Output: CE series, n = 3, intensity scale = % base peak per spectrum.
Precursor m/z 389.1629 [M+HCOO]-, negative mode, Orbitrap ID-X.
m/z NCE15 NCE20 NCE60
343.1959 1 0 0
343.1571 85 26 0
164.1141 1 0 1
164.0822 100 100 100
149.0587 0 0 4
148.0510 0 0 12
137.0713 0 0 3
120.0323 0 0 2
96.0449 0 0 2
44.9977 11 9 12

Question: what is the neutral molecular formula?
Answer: C18H21FN4O2
Question: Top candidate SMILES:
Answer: Cc1cc(F)ccc1C(C)NC(=O)Nc1ccc(C(=O)N(C)C)cn1
